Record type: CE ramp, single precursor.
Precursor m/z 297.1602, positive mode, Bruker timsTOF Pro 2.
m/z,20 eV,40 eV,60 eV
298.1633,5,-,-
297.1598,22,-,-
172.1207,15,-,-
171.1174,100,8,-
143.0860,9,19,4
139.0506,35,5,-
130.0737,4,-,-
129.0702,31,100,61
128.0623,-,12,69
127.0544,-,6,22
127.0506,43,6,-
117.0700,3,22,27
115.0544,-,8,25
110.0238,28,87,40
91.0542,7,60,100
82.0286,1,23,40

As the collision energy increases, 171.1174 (C13H15+) gives way to 91.0542 (C7H7+) as the dominant ion.
adduct	[M+H]+
fragments	171.1174 C13H15+; 143.0860 C11H11+; 139.0506 C6H7N2O2+; 129.0702 C10H9+; 128.0623 C10H8+; 127.0544 C10H7+; 127.0506 C5H7N2O2+; 117.0700 C9H9+
formula	C18H20N2O2
smiles	O=C(Cc1ccon1)N1CC2CCCCC21c1ccccc1
